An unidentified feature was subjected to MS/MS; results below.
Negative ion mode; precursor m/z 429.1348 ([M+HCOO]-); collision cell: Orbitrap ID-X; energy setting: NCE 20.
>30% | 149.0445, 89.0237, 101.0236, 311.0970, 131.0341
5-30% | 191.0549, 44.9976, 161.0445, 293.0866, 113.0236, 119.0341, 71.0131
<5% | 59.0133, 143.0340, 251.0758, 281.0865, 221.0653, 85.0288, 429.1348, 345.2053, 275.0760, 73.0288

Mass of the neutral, [M+HCOO]- basis: 429.1348 - 44.9982 = 384.1366 Da
Entry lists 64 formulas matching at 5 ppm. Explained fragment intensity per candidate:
C10H21F5N6O2S -0.2 ppm, 97%
C16H22FN4O4P +0.9 ppm, 97%
C11H25F4N4O2PS -1.6 ppm, 100%
C15H18F2N6O4 +2.2 ppm, 97%
C13H24N2O11 -3.7 ppm, 100%
Rather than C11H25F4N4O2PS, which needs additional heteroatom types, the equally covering C13H24N2O11 is selected (-3.7 ppm, RDBE 3).
My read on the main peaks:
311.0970 C11H19O10-, loss of C3H6N2O3
149.0445 C5H9O5-, loss of C9H16N2O8
131.0341 C5H7O4-, loss of C9H18N2O9
101.0236 C4H5O3-, loss of C10H20N2O10
89.0237 C3H5O3-, loss of C11H20N2O10
Cleaved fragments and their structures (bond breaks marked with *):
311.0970 *OC1OC(COC2OCC(O)C(O)C2O)C(O)C(O)C1O
149.0445 *OC1OCC(O)C(O)C1O
131.0341 *C1OCC(O)C(O)C1O
101.0236 *CC(O)C(O)C(*)O
Identification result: Macrozamin (C13H24N2O11) with SMILES C[N+]([O-])=NCOC1OC(COC2OCC(O)C(O)C2O)C(O)C(O)C1O.
Into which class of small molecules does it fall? Organic oxygen compounds / Organooxygen compounds
Usual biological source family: Zamiaceae
